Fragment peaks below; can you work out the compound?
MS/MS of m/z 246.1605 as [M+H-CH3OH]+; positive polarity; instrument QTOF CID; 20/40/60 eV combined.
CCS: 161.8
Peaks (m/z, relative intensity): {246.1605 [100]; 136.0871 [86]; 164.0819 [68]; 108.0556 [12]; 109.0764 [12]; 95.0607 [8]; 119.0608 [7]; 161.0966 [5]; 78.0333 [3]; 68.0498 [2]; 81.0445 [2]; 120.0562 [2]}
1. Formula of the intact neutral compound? C15H23N3O2
2. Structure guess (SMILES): COC1CC1C(=O)Nc1cc(C)n(C2CCCCC2)n1
